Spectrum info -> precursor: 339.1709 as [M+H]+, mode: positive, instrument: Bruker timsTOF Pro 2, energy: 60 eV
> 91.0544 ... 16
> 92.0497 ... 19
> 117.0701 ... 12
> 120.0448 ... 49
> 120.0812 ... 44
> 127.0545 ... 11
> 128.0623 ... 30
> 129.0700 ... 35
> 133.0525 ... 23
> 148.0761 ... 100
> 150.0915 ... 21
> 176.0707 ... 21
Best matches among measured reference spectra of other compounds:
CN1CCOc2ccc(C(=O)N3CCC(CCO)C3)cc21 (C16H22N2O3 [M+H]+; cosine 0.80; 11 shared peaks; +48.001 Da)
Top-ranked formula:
C20H22N2O3
Assigned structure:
c1c(C(=O)NC2c3ccccc3CCC2O)ccc2c1N(C)CCO2
